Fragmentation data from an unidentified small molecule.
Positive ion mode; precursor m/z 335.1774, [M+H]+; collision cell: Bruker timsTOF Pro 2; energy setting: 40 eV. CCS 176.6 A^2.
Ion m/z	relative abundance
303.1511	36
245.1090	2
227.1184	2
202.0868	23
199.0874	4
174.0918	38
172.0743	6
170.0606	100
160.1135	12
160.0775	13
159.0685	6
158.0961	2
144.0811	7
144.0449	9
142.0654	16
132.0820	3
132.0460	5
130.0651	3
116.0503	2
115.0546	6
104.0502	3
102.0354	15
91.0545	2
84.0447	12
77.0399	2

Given [M+H]+, one obtains M = 335.1774 - 1.0073 = 334.1701 Da.
Formula: C18H23FN2O3, +2.6 ppm, RDBE 8 (one of 40 candidates at 10 ppm).
Subformula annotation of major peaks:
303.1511 C17H20FN2O2+, loss of methanol (CH4O)
174.0918 C11H12NO+, loss of C7H12FNO2
172.0743 C11H10NO+, loss of C7H14FNO2
160.0775 C7H11FNO2+, loss of C11H13NO
144.0811 C10H10N+, loss of C8H14FNO3
144.0449 C9H6NO+, loss of C9H18FNO2
142.0654 C10H8N+, loss of C8H16FNO3
102.0354 C4H5FNO+, loss of C14H19NO2
84.0447 C4H6NO+, loss of C14H18FNO2
Likely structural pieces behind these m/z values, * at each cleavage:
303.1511 *CCn1c(C(=O)N2CCCOC(CF)C2)cc2ccccc21
174.0918 *c1cc2ccccc2n1CCOC
172.0743 *c1cc2ccccc2n1CCOC
160.0775 *C(=O)N1CCCOC(CF)C1
Pretty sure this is COCCn1c(C(=O)N2CCCOC(CF)C2)cc2ccccc21 - formula checks out as C18H23FN2O3.
